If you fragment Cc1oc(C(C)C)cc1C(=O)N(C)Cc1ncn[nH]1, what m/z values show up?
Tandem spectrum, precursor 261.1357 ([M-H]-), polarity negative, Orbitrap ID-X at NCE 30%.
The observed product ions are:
111.0671 83 C4H7N4-
123.0810 155 C8H11O-
137.0476 207
180.0655 25
180.1023 999 C10H14NO2-
261.1349 195 C13H17N4O2-
